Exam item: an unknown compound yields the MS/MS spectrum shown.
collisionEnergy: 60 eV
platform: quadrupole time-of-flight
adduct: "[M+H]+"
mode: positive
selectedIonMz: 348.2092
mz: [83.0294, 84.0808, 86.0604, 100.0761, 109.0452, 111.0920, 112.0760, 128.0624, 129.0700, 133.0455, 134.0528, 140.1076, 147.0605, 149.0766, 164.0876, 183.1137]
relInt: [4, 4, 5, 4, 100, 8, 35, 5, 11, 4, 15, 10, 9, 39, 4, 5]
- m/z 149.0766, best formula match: C10H10F+
- Molecular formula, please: C19H26FN3O2
- Unsaturation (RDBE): 8
- Groups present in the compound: tertiary amine; urea; benzene ring; morpholine; pyrrolidine; aryl fluoride
- Write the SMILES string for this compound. C1CCN(C(=O)NCC2(N3CCOCC3)CC2)C1c1cccc(F)c1
- Assigned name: 2-(3-fluorophenyl)-N-{[1-(morpholin-4-yl)cyclopropyl]methyl}pyrrolidine-1-carboxamide
